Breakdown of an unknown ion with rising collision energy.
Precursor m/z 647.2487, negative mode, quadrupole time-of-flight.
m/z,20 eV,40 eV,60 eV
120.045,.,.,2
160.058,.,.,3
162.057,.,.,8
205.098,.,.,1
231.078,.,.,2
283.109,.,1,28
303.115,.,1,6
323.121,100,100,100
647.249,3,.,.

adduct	[2M-H]-
formula	C16H18F2N2O3
smiles	O=C(c1cccc(O)c1)N1CCN(C(=O)C2CC2C(F)F)CC1
